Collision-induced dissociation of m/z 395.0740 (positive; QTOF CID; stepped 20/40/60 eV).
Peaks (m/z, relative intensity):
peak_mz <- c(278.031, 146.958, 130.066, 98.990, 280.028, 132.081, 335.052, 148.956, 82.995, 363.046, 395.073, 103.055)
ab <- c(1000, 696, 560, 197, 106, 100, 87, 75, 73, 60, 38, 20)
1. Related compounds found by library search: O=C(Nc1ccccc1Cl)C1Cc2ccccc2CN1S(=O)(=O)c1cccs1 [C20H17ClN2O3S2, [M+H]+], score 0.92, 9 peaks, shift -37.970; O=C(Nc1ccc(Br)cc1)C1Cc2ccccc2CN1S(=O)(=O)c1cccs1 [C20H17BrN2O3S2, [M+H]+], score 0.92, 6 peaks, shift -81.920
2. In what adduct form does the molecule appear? [M+H]+
3. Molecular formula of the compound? C17H18N2O5S2
4. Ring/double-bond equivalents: 10
5. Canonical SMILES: COC(=O)CNC(=O)C1Cc2ccccc2CN1S(=O)(=O)c1cccs1
